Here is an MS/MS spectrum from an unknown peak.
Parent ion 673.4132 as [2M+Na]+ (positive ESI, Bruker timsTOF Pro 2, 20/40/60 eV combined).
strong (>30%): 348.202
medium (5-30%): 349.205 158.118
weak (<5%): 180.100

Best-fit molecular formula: C15H27N5O3. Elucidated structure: COCC1CC(OC)CN1Cc1nnnn1CC1CCOCC1.
